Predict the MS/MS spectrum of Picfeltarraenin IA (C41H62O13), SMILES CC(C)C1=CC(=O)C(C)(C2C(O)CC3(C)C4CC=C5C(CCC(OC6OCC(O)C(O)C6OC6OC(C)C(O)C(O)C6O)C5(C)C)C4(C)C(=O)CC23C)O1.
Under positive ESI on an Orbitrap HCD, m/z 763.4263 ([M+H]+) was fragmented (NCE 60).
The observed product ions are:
S over 30%: 105.069 [C8H9+] 107.085 [C8H11+] 119.085 [C9H11+] 135.080 [C9H11O+] 173.132 [C13H17+] 175.111 [C12H15O+]. M 5 to 30%: 71.049 [C4H7O+] 73.028 [C3H5O2+] 79.054 [C6H7+] 85.028 [C4H5O2+] 91.054 [C7H7+] 93.069 [C7H9+] 95.085 [C7H11+] 109.101 [C8H13+] 131.085 [C10H11+] 133.101 [C10H13+] 147.116 [C11H15+] 171.117 [C13H15+] 175.148 [C13H19+] 189.164 [C14H21+].
